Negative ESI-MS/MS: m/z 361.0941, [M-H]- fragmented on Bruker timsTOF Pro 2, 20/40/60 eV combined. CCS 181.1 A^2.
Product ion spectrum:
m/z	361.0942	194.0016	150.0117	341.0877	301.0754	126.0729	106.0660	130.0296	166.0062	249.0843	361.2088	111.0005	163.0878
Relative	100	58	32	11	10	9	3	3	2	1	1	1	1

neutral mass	362.1009
precursor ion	C16H17ClF3N2O2-
fragments	341.0877 C16H16ClF2N2O2-, 301.0754 C16H14ClN2O2-, 194.0016 C9H5ClNO2-, 150.0117 C8H5ClN-, 126.0729 C7H9FN-
neutral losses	FH (hydrogen fluoride) to 341.0877
formula	C16H18ClF3N2O2
rdbe	7
groups	amide; benzene ring; pyrrolidine; trifluoromethyl; aryl chloride
smiles	CC1(C)C(C(F)(F)F)CCN1C(=O)CNC(=O)c1cccc(Cl)c1
